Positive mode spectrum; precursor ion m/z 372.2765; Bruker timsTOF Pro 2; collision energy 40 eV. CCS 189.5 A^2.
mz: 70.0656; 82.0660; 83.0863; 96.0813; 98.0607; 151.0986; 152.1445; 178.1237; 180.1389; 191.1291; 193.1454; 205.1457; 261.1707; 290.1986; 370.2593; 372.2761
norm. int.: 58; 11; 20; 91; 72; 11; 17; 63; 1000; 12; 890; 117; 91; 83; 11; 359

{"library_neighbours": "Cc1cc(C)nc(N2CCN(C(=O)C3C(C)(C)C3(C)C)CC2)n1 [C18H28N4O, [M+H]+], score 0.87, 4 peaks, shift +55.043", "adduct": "[M+H]+", "formula": "C21H33N5O", "fragments": "290.1986 C15H24N5O+, 261.1707 C14H21N4O+, 205.1457 C11H17N4+, 193.1454 C10H17N4+, 180.1389 C11H18NO+, 178.1237 C11H16NO+, 98.0607 C5H8NO+, 96.0813 C6H10N+", "smiles": "C1CCCCC1N1CCC(C(=O)N2CCC(c3nncn3C3CC3)CC2)C1"}
